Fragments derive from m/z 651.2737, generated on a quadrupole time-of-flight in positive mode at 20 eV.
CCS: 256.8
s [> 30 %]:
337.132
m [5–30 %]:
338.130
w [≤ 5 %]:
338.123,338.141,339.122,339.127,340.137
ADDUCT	[2M+Na]+
NEUTRAL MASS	314.1413
FORMULA	C13H22N4O3S
RDBE	5
